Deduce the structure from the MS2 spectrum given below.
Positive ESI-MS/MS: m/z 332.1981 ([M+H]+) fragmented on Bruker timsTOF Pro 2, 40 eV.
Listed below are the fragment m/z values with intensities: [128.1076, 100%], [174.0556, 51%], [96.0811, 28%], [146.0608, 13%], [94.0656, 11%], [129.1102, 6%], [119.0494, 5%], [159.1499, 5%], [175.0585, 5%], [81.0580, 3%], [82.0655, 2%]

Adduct [M+H]+ -> M = 332.1981 - 1.0073 = 331.1908 Da
10 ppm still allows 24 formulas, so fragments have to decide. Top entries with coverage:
C9H27FN7O3P +3.4 ppm, 70%
C18H25N3O3 +3.7 ppm, 95%
C23H25NO -8.4 ppm, 71%
The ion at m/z 174.0556 discriminates the candidates: C18H25N3O3 gives C10H8NO2+, while C23H25NO offers no subformula.
Note: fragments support C18H25N3O3 best. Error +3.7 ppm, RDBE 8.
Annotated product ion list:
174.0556 C10H8NO2+, loss of C8H18N2O
159.1499 C8H19N2O+, loss of C10H7NO2
146.0608 C9H8NO+, loss of C9H18N2O2
128.1076 C7H14NO+, loss of C11H12N2O2
96.0811 C6H10N+, loss of C12H16N2O3
94.0656 C6H8N+, loss of C12H18N2O3
Output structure COc1ccc2[nH]c(C(=O)N(C)CC3CC(OC)CN3C)cc2c1, formula C18H25N3O3.
